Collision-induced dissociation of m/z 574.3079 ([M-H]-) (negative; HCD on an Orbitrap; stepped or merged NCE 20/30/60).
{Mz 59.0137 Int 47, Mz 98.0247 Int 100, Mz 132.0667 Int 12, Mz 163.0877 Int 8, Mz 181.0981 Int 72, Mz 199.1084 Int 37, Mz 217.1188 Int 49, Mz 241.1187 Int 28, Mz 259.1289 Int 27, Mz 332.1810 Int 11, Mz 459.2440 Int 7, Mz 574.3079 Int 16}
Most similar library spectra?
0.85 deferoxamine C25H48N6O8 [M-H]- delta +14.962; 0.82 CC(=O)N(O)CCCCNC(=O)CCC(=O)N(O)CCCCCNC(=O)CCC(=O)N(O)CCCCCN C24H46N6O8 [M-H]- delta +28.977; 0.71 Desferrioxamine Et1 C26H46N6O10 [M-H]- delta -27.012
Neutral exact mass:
575.3166
Formulas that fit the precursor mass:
C24H49NO14 (-0.2 ppm), C21H44ClF6N7O2 (+0.4 ppm), C26H52ClF2N3O2S2 (-1.0 ppm), C25H45N5O10 (-2.5 ppm), C30H46FN5OS2 (+4.2 ppm); 131 CHNOPSFCl formulas within 5 ppm
Deduce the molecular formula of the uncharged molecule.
C25H45N5O10
PRECURSOR_FORMULA:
C25H44N5O10-
Exercise: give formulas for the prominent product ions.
217.1188 C9H17N2O4-, 181.0981 C9H13N2O2-, 98.0247 C4H4NO2-
Compound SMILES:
CC(=O)N(O)CCCCCNC(=O)CCC(=O)N(O)CCCCCNC(=O)CCC(=O)N(O)CCCCC(=O)O
Any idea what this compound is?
MFO-1
